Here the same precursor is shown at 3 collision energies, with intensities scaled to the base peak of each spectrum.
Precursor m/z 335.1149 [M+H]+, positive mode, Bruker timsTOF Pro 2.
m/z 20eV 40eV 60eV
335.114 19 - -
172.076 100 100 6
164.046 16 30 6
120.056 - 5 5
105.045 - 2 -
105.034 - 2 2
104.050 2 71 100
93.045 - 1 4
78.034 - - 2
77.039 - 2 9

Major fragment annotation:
172.076 C11H10NO+, 164.046 C7H6N3O2+
Predicted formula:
C18H14N4O3
Best-matching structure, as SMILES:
Cc1oc(-c2ccccc2)nc1Cn1c(-c2cccnc2)noc1=O
